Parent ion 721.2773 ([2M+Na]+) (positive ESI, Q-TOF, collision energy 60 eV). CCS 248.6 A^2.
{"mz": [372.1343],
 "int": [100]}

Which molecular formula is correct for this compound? C17H20FN3O4.
